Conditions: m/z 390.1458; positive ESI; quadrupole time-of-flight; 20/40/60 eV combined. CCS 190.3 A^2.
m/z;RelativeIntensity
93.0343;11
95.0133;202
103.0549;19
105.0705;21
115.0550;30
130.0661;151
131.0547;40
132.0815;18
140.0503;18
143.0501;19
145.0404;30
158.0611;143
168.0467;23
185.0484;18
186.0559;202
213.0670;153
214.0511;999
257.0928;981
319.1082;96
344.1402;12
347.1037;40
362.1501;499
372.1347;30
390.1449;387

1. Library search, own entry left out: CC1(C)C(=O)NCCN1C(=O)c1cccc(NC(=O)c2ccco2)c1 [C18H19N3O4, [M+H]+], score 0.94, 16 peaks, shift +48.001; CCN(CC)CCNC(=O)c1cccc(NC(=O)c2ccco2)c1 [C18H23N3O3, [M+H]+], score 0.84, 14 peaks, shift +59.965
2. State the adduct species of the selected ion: [M+H]+
3. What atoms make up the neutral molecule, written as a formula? C22H19N3O4
4. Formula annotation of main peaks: 362.1501 C21H20N3O3+; 257.0928 C14H13N2O3+; 214.0511 C12H8NO3+; 213.0670 C12H9N2O2+; 186.0559 C11H8NO2+; 158.0611 C10H8NO+; 130.0661 C9H8N+; 95.0133 C5H3O2+
5. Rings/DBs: 15
6. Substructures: amide; lactam; benzene ring; piperazine; furan
7. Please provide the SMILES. O=C(Nc1cccc(C(=O)N2CCNC(=O)C2c2ccccc2)c1)c1ccco1
8. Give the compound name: N-[3-(3-oxo-2-phenylpiperazine-1-carbonyl)phenyl]furan-2-carboxamide
